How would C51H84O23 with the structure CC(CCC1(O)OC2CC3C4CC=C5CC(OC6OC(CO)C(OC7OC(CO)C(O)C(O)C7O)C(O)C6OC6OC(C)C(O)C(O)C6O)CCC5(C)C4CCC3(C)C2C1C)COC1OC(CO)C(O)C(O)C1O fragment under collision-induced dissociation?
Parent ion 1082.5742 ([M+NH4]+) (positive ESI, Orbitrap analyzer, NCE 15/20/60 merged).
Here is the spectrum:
  69.0697 <115> (C5H9+)
  71.0489 <199> (C4H7O+)
  85.0281 <454> (C4H5O2+)
  91.0540 <125>
  97.0284 <113> (C5H5O2+)
  129.0544 <605> (C6H9O3+)
  145.0493 <143> (C6H9O4+)
  147.0650 <366> (C6H11O4+)
  157.1009 <163>
  167.1067 <261>
  253.1951 <346>
  255.0876 <118> (C12H15O6+)
  271.2056 <592>
  273.0971 <211> (C12H17O7+)
  309.1186 <479>
  397.3102 <255>
  415.3213 <1000>
  577.3718 <146> (C33H53O8+)
  885.4798 <118>
  1047.5364 <124> (C51H83O22+)
